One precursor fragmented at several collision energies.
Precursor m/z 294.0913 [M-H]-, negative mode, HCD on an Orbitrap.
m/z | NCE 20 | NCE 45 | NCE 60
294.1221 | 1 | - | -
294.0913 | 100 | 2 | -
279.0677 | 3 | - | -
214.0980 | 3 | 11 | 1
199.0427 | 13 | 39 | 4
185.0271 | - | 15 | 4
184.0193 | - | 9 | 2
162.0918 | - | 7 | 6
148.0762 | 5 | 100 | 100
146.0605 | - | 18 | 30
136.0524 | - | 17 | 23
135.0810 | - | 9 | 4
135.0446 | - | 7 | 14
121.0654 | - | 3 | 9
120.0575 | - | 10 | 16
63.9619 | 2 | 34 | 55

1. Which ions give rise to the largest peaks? 199.0427 C9H11O3S-; 185.0271 C8H9O3S-; 63.9619 O2S-
2. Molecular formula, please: C13H17N3O3S
3. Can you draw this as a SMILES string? COc1cc(C)c(S(=O)(=O)Nc2cn[nH]c2C)cc1C
